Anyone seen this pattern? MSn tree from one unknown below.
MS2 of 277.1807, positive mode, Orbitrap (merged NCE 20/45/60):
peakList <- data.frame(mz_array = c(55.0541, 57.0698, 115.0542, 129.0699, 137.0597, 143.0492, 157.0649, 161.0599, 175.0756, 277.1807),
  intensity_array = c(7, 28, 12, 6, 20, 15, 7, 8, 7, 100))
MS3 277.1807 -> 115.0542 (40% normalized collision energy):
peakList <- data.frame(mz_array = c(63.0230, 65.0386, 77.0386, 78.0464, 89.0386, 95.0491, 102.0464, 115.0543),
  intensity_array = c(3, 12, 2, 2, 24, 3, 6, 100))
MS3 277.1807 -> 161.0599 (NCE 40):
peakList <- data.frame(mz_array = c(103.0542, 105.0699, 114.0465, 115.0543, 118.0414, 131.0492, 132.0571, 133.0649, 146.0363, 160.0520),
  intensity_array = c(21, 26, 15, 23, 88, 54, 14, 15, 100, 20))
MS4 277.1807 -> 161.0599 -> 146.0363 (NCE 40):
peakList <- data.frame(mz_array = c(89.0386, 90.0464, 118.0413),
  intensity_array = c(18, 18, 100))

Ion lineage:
C17H25O3+ -(C8H18O3)-> C9H7+
C17H25O3+ -(C7H16O)-> C10H9O2+ -(CH3)-> C9H6O2+
adduct: [M+H]+
formula: C17H24O3
class: Hydroxycinnamic acids and derivatives
smiles: CCCCCCCC(=O)C=Cc1ccc(O)c(OC)c1
